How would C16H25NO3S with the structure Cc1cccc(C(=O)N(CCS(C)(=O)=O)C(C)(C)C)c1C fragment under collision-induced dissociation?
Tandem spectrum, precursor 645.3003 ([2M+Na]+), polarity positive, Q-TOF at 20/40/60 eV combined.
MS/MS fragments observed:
{"peak_mz": [133.0653,176.1075,278.0825,334.1449],
 "intensity": [5,22,8,100],
 "annotation": ["C9H9O+","C11H14NO+","C12H17NNaO3S+","C16H25NNaO3S+"]}
